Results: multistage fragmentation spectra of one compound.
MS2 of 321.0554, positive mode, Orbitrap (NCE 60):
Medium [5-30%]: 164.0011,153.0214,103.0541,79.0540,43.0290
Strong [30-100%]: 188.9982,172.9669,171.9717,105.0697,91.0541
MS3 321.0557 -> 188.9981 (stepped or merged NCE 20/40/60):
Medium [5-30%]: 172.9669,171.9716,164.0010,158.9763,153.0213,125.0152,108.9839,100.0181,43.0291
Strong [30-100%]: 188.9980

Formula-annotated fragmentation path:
C16H15Cl2N2O+ -(C9H8O)-> C7H7Cl2N2+
Which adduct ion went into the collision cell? [M+H]+. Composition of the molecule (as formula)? C16H14Cl2N2O. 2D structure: O=C(CCc1ccccc1)NN=Cc1cccc(Cl)c1Cl.
